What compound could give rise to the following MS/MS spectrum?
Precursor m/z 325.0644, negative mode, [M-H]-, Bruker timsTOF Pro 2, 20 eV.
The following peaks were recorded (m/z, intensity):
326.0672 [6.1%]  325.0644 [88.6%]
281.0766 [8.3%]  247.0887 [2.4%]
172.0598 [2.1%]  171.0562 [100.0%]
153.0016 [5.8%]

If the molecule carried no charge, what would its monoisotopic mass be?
326.0725
Precursor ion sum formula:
C17H13N2O3S-
For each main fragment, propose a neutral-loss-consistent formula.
281.0766 C16H13N2OS-, 171.0562 C10H7N2O-, 153.0016 C7H5O2S-
Any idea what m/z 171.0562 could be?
C10H7N2O-
Can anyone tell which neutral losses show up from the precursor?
CO2 (carbon dioxide) to 281.0766
State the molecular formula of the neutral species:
C17H14N2O3S
RDBE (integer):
12
Structural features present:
carboxylic acid, amide, benzene ring, pyridine, thiophene
Propose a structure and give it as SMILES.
O=C(O)CC(NC(=O)c1cncc2ccccc12)c1cccs1
